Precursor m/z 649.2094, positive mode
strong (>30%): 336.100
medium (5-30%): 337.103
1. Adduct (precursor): [2M+Na]+
2. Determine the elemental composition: C13H19N3O4S
3. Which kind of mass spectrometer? Bruker timsTOF Pro 2
4. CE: 20 eV
5. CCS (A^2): 255.0
